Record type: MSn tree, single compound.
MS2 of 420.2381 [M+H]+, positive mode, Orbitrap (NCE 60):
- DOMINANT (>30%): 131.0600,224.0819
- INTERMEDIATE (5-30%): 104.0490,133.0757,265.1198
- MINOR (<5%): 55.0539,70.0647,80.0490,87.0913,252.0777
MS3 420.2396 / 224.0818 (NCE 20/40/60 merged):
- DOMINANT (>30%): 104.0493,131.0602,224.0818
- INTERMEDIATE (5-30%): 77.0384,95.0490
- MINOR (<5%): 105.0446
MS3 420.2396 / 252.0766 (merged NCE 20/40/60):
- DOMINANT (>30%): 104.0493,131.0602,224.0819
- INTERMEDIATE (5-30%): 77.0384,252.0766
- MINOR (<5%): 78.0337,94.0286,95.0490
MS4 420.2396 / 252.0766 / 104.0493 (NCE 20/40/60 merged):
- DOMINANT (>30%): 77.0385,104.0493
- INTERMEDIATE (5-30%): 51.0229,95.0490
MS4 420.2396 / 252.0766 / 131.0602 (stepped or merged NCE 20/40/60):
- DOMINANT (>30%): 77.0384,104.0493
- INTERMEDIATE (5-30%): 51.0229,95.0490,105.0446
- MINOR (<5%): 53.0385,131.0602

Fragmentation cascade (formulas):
C24H30N5O2+, minus C11H20N2O gives C13H10N3O+
C24H30N5O2+, minus C10H20N2 gives C14H10N3O2+, minus C6H3NO2 gives C8H7N2+
- What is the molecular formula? C24H29N5O2
- Tentative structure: O=C(Cn1cccc1-c1nnc(-c2ccccc2)o1)N1CCN(C2CCCCC2)CC1
- Library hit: 1-(4-CYCLOHEXYLPIPERAZIN-1-YL)-2-[2-(5-PHENYL-1,3,4-OXADIAZOL-2-YL)-1H-PYRROL-1-YL]ETHAN-1-ONE
